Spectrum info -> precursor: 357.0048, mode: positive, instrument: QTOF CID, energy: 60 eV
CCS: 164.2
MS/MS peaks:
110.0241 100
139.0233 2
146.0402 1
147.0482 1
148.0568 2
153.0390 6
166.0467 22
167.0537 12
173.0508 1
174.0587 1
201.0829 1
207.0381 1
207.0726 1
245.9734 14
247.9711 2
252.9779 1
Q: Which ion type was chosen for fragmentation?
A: [M+H]+
Q: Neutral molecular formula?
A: C14H11BrF2N2O2
Q: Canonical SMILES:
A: c1(Br)c(F)cc(F)c2c1CCCN2C(=O)c1cc(C)on1
